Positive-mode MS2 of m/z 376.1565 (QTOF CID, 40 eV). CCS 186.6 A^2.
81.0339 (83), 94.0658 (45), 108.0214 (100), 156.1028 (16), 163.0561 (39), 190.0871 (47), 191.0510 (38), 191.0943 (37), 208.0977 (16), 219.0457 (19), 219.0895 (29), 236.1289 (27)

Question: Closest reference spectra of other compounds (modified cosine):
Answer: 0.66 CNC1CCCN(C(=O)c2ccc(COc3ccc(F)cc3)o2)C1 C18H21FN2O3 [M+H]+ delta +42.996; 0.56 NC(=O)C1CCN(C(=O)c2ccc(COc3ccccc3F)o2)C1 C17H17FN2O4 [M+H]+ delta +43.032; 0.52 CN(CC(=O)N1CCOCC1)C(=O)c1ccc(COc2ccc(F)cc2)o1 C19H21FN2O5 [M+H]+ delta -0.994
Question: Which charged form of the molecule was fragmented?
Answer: [M+H]+
Question: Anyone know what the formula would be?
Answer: C20H22FNO5
Question: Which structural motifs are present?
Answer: ester; amide; benzene ring; piperidine; furan; aryl fluoride
Question: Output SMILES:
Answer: CCOC(=O)C1CCCN(C(=O)c2ccc(COc3ccc(F)cc3)o2)C1
